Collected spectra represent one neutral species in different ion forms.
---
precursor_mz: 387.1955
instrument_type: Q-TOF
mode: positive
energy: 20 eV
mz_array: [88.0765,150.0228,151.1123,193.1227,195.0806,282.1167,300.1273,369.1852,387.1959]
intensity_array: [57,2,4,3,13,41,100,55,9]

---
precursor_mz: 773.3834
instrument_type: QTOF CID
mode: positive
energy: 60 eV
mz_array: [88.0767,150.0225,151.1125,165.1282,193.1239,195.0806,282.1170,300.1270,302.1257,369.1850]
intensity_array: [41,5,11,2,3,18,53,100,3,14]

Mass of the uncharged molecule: 386.1882 from 387.1955 as [M+H]+, 386.1881 from 773.3834 as [2M+H]+.
Neutral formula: C18H30N2O5S
For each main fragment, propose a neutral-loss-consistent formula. from the [M+H]+ precursor, 369.1852 C18H29N2O4S+; 300.1273 C14H22NO4S+; 282.1167 C14H20NO3S+; 151.1123 C10H15O+; 88.0765 C4H10NO+
Annotated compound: 2-(3-hydroxyadamantan-1-yl)-N-[2-(morpholine-4-sulfonyl)ethyl]acetamide
Write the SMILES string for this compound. O=C(CC12CC3CC(CC(O)(C3)C1)C2)NCCS(=O)(=O)N1CCOCC1
